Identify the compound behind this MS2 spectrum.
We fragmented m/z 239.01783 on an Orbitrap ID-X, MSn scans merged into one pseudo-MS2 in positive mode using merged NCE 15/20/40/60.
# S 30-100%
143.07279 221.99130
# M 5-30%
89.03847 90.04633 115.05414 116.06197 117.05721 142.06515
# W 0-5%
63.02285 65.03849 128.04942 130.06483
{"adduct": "[M+H]+", "formula": "C10H11BrN2", "smiles": "NCCc1c[nH]c2cc(Br)ccc12", "name": "2-(6-bromo-1H-indol-3-yl)ethanamine", "reported_from": "Didemnum candidum"}
